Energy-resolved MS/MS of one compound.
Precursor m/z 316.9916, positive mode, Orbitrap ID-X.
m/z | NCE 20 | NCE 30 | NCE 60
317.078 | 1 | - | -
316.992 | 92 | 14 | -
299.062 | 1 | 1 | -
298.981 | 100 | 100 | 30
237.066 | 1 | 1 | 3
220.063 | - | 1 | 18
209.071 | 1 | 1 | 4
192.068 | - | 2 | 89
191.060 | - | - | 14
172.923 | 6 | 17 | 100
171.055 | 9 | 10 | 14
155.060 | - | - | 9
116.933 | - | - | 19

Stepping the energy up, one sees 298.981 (C14H8BrN2O+) lose its lead to 172.923 (C5H2BrO2+).
Adduct: [M+H]+
Fragments: 298.981 C14H8BrN2O+, 220.063 C14H8N2O+, 192.068 C13H8N2+, 191.060 C13H7N2+, 172.923 C5H2BrO2+, 171.055 C10H7N2O+, 116.933 C3H2Br+
Formula: C14H9BrN2O2
Smiles: O=C(Nc1cccc2cccnc12)c1ccc(Br)o1
